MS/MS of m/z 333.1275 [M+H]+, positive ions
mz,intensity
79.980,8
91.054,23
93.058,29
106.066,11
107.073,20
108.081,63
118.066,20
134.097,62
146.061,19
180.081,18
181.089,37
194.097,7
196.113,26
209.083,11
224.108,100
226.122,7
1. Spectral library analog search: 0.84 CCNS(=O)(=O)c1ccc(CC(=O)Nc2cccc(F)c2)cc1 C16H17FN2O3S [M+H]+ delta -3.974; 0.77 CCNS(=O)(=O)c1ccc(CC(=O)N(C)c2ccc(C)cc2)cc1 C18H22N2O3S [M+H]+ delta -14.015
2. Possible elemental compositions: C10H20N8OS2 (+0.2 ppm), C14H21FN2O4S (-1.2 ppm), C11H19F3N2O6 (+2.1 ppm), C17H20N2O3S (+2.3 ppm), C11H21N6O2PS (+5.4 ppm); 74 CHNOPSFCl formulas within 10 ppm
3. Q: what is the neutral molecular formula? C17H20N2O3S
4. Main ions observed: 224.108 C15H14NO+; 196.113 C14H14N+; 108.081 C7H10N+; 93.058 C6H7N+; 91.054 C7H7+
5. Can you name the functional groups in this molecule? amide, sulfonamide, benzene ring
6. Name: 2-[4-(ethylsulfamoyl)phenyl]-N-(2-methylphenyl)acetamide
7. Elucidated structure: CCNS(=O)(=O)c1ccc(CC(=O)Nc2ccccc2C)cc1
8. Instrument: Bruker timsTOF Pro 2
9. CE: 40 eV
10. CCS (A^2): 183.6
